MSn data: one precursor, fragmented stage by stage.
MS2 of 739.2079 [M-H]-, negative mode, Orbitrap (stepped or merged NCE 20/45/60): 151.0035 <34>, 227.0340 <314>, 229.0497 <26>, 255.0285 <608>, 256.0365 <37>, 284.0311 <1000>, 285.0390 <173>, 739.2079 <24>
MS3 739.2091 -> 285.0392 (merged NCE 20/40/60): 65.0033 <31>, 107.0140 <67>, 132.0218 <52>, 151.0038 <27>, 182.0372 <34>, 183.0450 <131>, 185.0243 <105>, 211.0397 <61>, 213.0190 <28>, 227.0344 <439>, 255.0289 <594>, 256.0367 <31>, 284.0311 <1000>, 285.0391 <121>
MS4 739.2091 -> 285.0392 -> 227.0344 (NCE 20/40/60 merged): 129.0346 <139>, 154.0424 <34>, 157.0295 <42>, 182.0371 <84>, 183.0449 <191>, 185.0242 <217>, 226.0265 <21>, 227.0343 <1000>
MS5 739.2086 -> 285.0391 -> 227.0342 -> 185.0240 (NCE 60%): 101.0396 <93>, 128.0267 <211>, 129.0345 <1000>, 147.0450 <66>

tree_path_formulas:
C33H39O19- -(C18H30O13)-> C15H9O6- -(C2H2O2)-> C13H7O4- -(C2H2O)-> C11H5O3-
What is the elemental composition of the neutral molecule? C33H40O19
Compound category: Flavonoid glycosides
Q: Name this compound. Clitorin
Propose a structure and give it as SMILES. C1(O)C(O)C(C)OC(OCC2OC(Oc3c(-c4ccc(O)cc4)oc4cc(O)cc(O)c4c3=O)C(OC3OC(C)C(O)C(O)C3O)C(O)C2O)C1O
Biological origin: Lysimachia nummularia, Lysimachia fortunei, among others
